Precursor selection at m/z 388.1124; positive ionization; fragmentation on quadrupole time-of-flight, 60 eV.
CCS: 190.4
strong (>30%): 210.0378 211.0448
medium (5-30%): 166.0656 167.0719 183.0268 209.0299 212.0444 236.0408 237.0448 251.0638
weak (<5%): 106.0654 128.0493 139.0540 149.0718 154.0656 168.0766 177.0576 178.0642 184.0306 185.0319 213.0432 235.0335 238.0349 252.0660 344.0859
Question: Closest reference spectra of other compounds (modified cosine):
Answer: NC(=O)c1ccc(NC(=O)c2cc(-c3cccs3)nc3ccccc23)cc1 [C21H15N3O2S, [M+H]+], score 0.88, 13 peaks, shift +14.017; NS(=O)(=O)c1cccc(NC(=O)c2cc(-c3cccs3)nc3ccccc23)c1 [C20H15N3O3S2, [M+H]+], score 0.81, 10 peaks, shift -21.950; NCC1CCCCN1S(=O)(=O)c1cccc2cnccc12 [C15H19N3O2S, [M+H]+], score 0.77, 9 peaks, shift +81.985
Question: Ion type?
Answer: [M+H]+
Question: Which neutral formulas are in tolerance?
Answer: C14H19ClFN7OS (+1.8 ppm), C22H17N3O2S (+2.5 ppm), C12H23FN3O6PS (+5.7 ppm), C18H21Cl2F2N3 (-7.6 ppm), C10H21F4N3O6S (-9.3 ppm); 143 CHNOPSFCl formulas within 10 ppm
Question: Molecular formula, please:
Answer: C22H17N3O2S
Question: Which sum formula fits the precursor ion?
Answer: C22H18N3O2S+
Question: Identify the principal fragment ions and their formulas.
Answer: 236.0408 C14H8N2S+, 211.0448 C13H9NS+, 210.0378 C13H8NS+
Question: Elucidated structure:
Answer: CN(C(=O)c1cc(-c2cccs2)nc2ccccc12)c1ccc(C(N)=O)cc1
